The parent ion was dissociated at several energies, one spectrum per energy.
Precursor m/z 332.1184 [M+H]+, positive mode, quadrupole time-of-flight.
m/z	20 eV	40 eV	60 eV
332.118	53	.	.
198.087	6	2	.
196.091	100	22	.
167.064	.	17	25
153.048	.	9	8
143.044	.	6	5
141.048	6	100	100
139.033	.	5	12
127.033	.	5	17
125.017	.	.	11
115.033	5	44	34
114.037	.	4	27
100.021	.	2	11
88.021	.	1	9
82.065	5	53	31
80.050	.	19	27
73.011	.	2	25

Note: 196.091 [C9H14N3S+] is the top peak at low CE, replaced by 141.048 [C6H9N2S+] once the energy is high.
Peak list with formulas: 196.091 C9H14N3S+, 167.064 C8H11N2S+, 141.048 C6H9N2S+, 139.033 C6H7N2S+, 127.033 C5H7N2S+, 125.017 C5H5N2S+, 115.033 C4H7N2S+, 100.021 C4H6NS+. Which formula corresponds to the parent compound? C15H17N5O2S. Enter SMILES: Cc1csc(N2CCN(Cc3nc(-c4ccoc4)no3)CC2)n1.
